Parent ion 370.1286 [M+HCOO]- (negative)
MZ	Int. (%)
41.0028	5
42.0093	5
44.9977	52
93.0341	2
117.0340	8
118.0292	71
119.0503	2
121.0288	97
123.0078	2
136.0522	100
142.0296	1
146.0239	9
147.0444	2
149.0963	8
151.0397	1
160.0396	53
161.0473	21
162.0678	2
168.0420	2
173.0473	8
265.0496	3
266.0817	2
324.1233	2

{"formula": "C19H19NO4", "smiles": "COc1ccc(CCNc2cc(=O)oc3ccccc23)cc1OC", "name": "4-{[2-(3,4-dimethoxyphenyl)ethyl]amino}-2H-chromen-2-one", "instrument": "Orbitrap ID-X", "collision_energy": "NCE 60"}
